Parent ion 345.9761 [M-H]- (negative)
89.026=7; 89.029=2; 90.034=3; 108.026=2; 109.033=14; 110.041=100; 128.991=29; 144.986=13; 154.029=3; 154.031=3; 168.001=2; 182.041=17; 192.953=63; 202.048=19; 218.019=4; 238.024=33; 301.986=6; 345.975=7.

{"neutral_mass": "346.9831", "candidate_formulas": "C8H5F4N3O6S (-0.4 ppm), C13H8ClF2NO4S (+0.9 ppm), C13H11ClFNO3S2 (-5.5 ppm), C9H3F6N3O3S (+9.9 ppm); 107 CHNOPSFCl formulas within 10 ppm", "formula": "C13H8ClF2NO4S", "precursor_ion": "C13H7ClF2NO4S-", "rdbe": "9", "smiles": "O=C(O)c1cc(NS(=O)(=O)c2cc(F)cc(Cl)c2)ccc1F", "name": "5-(3-chloro-5-fluorobenzenesulfonamido)-2-fluorobenzoic acid", "instrument": "Bruker timsTOF Pro 2", "collision_energy": "40 eV", "ccs": "167.7"}
